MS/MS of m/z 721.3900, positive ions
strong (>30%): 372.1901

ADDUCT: [2M+Na]+
FORMULA: C18H27N3O4
FRAGMENTS: 372.1901 C18H27N3NaO4+
INSTRUMENT: Bruker timsTOF Pro 2
COLLISION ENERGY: 20 eV
CCS: 266.2
